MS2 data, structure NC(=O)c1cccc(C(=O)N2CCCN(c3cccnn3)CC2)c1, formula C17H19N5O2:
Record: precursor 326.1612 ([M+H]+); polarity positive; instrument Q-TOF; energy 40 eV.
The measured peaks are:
309.136:0.190 [C17H17N4O2+]|281.140:0.022 [C16H17N4O+]|205.098:0.038 [C11H13N2O2+]|148.041:1.000 [C8H6NO2+]|136.088:0.054 [C7H10N3+]|133.030:0.448 [C8H5O2+]|120.045:0.134 [C7H6NO+]|105.034:0.035 [C7H5O+]|103.019:0.042 [C7H3O+]|92.050:0.076 [C6H6N+]
Ion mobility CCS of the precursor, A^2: 167.7
